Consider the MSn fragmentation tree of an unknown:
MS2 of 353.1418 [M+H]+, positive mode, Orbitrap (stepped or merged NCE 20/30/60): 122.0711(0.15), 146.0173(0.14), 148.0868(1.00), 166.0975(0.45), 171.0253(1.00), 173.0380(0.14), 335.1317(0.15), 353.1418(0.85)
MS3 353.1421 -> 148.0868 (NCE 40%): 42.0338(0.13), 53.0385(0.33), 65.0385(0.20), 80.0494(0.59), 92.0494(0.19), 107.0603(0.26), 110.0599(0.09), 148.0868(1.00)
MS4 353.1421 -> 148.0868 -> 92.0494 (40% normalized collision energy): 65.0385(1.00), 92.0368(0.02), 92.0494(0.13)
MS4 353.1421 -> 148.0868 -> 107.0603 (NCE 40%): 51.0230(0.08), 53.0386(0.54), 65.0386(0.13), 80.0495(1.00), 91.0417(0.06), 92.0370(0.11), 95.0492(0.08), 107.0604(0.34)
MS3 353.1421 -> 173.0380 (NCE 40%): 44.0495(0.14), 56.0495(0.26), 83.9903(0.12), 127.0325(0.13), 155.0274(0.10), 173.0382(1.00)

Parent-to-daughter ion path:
C16H19F2N4O3+ -(C8H9F2NO3)-> C8H10N3+ -(C2H4N2)-> C6H6N+
C16H19F2N4O3+ -(C8H9F2NO3)-> C8H10N3+ -(C2H3N)-> C6H7N2+
1. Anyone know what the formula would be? C16H18F2N4O3
2. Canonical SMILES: COc1ccc(F)c(C(=O)NCC2CCC(c3n[nH]c(C)n3)O2)c1F
3. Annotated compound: 2,6-difluoro-3-methoxy-N-{[(2R,5S)-5-(3-methyl-1H-1,2,4-triazol-5-yl)oxolan-2-yl]methyl}benzamide
